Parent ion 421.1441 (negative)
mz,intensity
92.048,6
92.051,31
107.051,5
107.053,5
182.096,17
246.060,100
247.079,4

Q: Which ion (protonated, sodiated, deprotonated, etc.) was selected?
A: [M+HCOO]-
Q: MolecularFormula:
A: C19H24N2O4S
Q: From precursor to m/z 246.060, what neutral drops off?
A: C7H13NO4
Q: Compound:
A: N-(3-hydroxypropyl)-3-(N-phenyl-4-methylbenzenesulfonamido)propanamide
Q: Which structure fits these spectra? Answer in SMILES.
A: Cc1ccc(S(=O)(=O)N(CCC(=O)NCCCO)c2ccccc2)cc1
Q: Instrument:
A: Bruker timsTOF Pro 2
Q: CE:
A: 60 eV
Q: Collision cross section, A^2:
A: 192.5
